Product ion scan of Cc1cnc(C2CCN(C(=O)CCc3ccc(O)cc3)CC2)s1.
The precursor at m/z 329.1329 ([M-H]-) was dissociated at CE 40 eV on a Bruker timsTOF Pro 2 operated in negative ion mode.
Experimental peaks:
mass=72.046, height=5 = C3H6NO-
mass=84.046, height=9 = C4H6NO-
mass=88.022, height=3
mass=98.007, height=5 = C4H4NS-
mass=118.065, height=3 = C8H8N-
mass=124.022, height=2 = C6H6NS-
mass=137.030, height=2 = C7H7NS-
mass=147.093, height=3
mass=150.037, height=3 = C8H8NS-
mass=151.088, height=9
mass=152.054, height=45 = C8H10NS-
mass=179.065, height=15 = C9H11N2S-
mass=181.081, height=100 = C9H13N2S-
mass=189.105, height=6
mass=221.075, height=28 = C11H13N2OS-
mass=223.092, height=100 = C11H15N2OS-
